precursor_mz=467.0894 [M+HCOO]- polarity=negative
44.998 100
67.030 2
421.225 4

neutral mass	422.0912
candidate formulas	C20H17F3N2O3S (0.0 ppm), C10H22Cl2FN8O3P (-0.4 ppm), C14H25ClFO9P (+0.8 ppm), C20H20FO7P (-4.4 ppm); 137 CHNOPSFCl formulas within 5 ppm
formula	C20H17F3N2O3S
rdbe	12
smiles	OCc1cnc(SCc2cccc(C(F)(F)F)c2)n1Cc1ccc2c(c1)OCO2
instrument	Orbitrap ID-X
collision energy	merged NCE 15/20/60
